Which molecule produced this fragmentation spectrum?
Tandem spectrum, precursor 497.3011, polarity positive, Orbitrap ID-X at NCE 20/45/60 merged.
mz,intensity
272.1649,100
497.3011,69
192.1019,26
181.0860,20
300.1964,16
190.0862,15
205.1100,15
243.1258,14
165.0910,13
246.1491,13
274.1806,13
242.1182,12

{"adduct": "[M+H]+", "precursor_ion": "C29H41N2O5+", "formula": "C29H40N2O5", "groups": "methoxy; secondary amine; benzene ring; piperidine", "name": "challenge-213", "smiles": "CCC1C[N+]2([O-])CCc3cc(OC)c(OC)cc3C2CC1CC1NCCc2cc(OC)c(OC)cc21"}
